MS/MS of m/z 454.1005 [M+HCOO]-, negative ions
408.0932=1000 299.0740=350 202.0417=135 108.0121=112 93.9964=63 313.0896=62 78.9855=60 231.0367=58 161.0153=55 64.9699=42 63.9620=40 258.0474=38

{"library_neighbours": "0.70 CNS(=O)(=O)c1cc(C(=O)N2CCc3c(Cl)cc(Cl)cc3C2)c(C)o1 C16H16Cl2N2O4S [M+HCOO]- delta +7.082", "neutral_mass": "409.1020", "formula": "C17H17F2N5O3S", "precursor_ion": "C18H18F2N5O5S-", "fragments": "408.0932 C17H16F2N5O3S-; 108.0121 C2H6NO2S-; 93.9964 CH4NO2S-; 78.9855 CH3O2S-; 64.9699 HO2S-; 63.9620 O2S-", "class": "Benzenoids > Benzene and substituted derivatives > Anilides", "smiles": "c1(F)ccc(C(=O)Nc2ccc(F)c(C3(C)CS(=O)(=O)N(C)C(N)=N3)c2)nc1", "name": "Verubecestat", "instrument": "Orbitrap ID-X, MSn scans merged into one pseudo-MS2", "collision_energy": "stepped or merged NCE 15/20/40/60"}
